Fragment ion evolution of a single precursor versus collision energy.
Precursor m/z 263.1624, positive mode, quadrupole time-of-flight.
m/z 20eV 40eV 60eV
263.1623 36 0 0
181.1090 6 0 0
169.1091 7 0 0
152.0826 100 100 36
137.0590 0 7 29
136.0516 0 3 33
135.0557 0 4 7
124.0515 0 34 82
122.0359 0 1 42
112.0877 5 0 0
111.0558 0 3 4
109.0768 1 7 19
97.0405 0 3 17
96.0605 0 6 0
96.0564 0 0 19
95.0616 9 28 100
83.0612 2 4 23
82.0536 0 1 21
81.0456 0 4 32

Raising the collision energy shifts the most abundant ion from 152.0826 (C7H10N3O+) to 95.0616 (C5H7N2+).
Adduct: [M+H]+
Fragments: 152.0826 C7H10N3O+, 136.0516 C6H6N3O+, 124.0515 C5H6N3O+, 122.0359 C5H4N3O+, 109.0768 C6H9N2+, 96.0564 C4H6N3+, 95.0616 C5H7N2+, 83.0612 C4H7N2+
Formula: C12H18N6O
Smiles: CCc1nn(C)cc1NC(=O)NCc1c[nH]nc1C
